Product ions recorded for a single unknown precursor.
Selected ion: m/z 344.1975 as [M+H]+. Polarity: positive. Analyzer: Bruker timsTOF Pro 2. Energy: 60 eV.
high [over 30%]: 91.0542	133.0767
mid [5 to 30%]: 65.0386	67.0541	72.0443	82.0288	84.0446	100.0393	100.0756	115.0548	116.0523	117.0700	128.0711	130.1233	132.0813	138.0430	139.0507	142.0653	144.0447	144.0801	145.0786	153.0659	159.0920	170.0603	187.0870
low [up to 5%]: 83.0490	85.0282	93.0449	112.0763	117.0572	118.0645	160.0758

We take [M+H]+, so the intact neutral weighs 344.1975 - 1.0073 = 343.1902 Da.
Accurate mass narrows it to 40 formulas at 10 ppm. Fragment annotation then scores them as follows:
C19H25N3O3 +1.8 ppm, 96%
C13H26N7O2P +4.8 ppm, 88%
C15H21N9O +9.7 ppm, 91%
Most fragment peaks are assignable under C19H25N3O3, so it is kept (+1.8 ppm, RDBE 9).
Breaking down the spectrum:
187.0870 C11H11N2O+, loss of C8H15NO2
170.0603 C11H8NO+, loss of C8H18N2O2
144.0447 C9H6NO+, loss of C10H20N2O2
133.0767 C8H9N2+, loss of C11H17NO3
130.1233 C7H16NO+, loss of C12H10N2O2
100.0756 C5H10NO+, loss of C14H16N2O2
91.0542 C7H7+, loss of C12H19N3O3
82.0288 C4H4NO+, loss of C15H22N2O2
72.0443 C3H6NO+, loss of C16H20N2O2
Formula C19H25N3O3 - structure CCN(CC1CCOC1)C(=O)CCc1nc(-c2ccc(C)cc2)no1.
